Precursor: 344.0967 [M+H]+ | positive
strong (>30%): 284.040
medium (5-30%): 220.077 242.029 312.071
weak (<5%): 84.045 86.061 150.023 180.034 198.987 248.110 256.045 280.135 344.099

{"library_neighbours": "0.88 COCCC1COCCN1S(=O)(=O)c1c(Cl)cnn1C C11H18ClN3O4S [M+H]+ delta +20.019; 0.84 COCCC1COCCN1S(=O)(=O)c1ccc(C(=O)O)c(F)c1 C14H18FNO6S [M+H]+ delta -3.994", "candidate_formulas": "C15H18FNO5S (+1.3 ppm), C10H13N7O7 (+5.2 ppm), C9H19Cl2N7O3 (-9.4 ppm); 83 CHNOPSFCl formulas within 10 ppm", "formula": "C15H18FNO5S", "precursor_ion": "C15H19FNO5S+", "fragments": "312.071 C14H15FNO4S+; 284.040 C12H11FNO4S+; 242.029 C10H9FNO3S+", "smiles": "COCCC1COCCN1S(=O)(=O)c1cc2cc(F)ccc2o1", "instrument": "Bruker timsTOF Pro 2", "collision_energy": "20 eV", "ccs": "168.8"}
